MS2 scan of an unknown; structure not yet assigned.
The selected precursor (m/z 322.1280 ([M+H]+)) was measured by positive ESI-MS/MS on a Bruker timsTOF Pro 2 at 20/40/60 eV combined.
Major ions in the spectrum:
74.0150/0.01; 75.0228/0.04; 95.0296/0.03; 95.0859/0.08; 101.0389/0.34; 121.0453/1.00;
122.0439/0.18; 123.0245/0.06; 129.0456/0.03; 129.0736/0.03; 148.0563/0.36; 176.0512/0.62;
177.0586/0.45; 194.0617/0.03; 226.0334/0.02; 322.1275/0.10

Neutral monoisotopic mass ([M+H]+): 322.1280 - 1.0073 = 321.1207 Da
45 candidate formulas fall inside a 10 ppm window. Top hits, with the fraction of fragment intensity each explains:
C14H21F2NO3S -0.9 ppm, 87%
C17H20FNO2S +2.6 ppm, 99%
C9H19N7O4S -3.7 ppm, 87%
C12H15N7O4 +6.8 ppm, 98%
C12H18F3N5S -8.7 ppm, 83%
In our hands C17H20FNO2S and C12H15N7O4 covered the product ions equally; we went with C17H20FNO2S (+2.6 ppm, RDBE 8).
Proposed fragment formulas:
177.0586 C10H8FNO+, loss of C7H13OS
176.0512 C10H7FNO+, loss of C7H14OS
148.0563 C9H7FN+, loss of C8H14O2S
95.0859 C7H11+, loss of C10H10FNO2S
75.0228 C6H3+, loss of C11H18FNO2S
Structural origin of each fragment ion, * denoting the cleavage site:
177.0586 *Cc1coc(-c2cccc(F)c2)n1
176.0512 *Cc1coc(-c2cccc(F)c2)n1
95.0859 *CC1CCCCC1
75.0228 *c1cccc(*)c1
We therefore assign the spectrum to O=S(Cc1coc(-c2cccc(F)c2)n1)CC1CCCCC1, a compound of formula C17H20FNO2S.
Note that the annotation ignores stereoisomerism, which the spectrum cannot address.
